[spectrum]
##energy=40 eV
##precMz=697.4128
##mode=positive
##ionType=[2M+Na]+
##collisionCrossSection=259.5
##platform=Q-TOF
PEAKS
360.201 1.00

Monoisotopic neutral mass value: 337.2114
Anyone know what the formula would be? C16H27N5O3
